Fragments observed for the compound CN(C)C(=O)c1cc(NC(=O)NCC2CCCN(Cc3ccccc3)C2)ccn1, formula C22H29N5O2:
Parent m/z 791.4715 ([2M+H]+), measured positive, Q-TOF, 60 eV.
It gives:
91.0551 4 C7H7+
166.0981 100 C8H12N3O+
192.0766 37 C9H10N3O2+
205.1704 34 C13H21N2+
231.1500 39 C14H19N2O+
CCS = 274.6
